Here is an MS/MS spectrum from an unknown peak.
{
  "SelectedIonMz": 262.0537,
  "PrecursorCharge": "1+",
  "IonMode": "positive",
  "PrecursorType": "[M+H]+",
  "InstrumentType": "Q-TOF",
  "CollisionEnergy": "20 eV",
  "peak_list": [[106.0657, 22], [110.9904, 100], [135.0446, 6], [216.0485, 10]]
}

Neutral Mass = 261.0460
Precursor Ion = C13H12NO3S+
Fragments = 216.0485 C12H10NOS+; 110.9904 C5H3OS+; 106.0657 C7H8N+
Neutral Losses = CH2O2 (formic acid (or H2O + CO)) to 216.0485
Formula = C13H11NO3S
Smiles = O=C(NC(C(=O)O)c1ccccc1)c1cccs1
